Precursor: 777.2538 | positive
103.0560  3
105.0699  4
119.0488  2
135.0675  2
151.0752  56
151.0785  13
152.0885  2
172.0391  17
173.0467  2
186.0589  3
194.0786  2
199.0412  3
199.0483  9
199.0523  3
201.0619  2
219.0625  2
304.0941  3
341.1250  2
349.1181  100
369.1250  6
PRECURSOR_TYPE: [2M+H]+
What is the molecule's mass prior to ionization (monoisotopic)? 388.1235
Which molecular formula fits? C20H18F2N2O4
Double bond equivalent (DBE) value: 12
Please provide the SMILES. c1ccc2c(=O)[nH]cc(C(=O)NCCc3ccc(OC)c(OC(F)F)c3)c2c1
Putative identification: N-{2-[3-(difluoromethoxy)-4-methoxyphenyl]ethyl}-1-oxo-1,2-dihydroisoquinoline-4-carboxamide
Instrument: Bruker timsTOF Pro 2
Collision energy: 60 eV
Collision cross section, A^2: 250.3
